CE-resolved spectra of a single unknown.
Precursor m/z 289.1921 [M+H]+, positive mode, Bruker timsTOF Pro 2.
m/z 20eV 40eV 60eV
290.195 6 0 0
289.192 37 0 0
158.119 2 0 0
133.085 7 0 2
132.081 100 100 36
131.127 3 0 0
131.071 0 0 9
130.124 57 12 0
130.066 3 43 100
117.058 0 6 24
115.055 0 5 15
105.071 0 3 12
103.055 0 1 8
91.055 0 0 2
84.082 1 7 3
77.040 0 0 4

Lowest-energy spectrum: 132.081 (C9H10N+) on top. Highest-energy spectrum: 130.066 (C9H8N+) on top.
Q: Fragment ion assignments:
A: 132.081 C9H10N+; 130.124 C7H16NO+; 130.066 C9H8N+; 117.058 C8H7N+; 115.055 C9H7+; 105.071 C8H9+
Q: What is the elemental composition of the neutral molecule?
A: C17H24N2O2
Q: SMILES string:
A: CCOCC1CCN(C(=O)C2Cc3ccccc3CN2)C1
